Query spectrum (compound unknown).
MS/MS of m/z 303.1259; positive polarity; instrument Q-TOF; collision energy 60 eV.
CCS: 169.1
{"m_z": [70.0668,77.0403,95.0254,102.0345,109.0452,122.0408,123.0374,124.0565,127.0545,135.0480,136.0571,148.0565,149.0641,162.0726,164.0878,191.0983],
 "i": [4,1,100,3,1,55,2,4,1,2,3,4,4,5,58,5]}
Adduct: [M+H]+
Neutral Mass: 302.1179
Precursor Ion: C15H16FN4O2+
Fragments: 191.0983 C11H12FN2+; 164.0878 C10H11FN+; 162.0726 C10H9FN+; 122.0408 C7H5FN+; 70.0668 C4H8N+
Formula: C15H15FN4O2
Smiles: O=C(NC1CCCN(c2ccccc2F)C1=O)c1cn[nH]c1
